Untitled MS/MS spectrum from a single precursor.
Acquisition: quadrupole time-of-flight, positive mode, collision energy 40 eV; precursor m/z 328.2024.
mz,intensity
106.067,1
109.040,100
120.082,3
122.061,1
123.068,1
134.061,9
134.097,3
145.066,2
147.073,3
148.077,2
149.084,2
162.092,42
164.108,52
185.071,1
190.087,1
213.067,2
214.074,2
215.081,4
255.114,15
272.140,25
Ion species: [M+H]+. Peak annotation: 272.140 C15H18N3O2+, 255.114 C15H15N2O2+, 164.108 C10H14NO+, 162.092 C10H12NO+, 109.040 C5H5N2O+. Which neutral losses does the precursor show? C4H8 (butene) to 272.140. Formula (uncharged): C19H25N3O2. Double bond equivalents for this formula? 9. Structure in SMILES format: Cc1ccc2c(c1)OC(C)CN2C(=O)c1cn(C(C)(C)C)nc1C.
